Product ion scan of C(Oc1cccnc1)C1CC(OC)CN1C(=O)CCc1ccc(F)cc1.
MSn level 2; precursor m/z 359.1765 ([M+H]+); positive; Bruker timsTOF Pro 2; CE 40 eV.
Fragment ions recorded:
82.066, 16 / 109.045, 15 / 114.092, 16 / 123.061, 3 / 264.140, 100
Ion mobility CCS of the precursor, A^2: 176.6
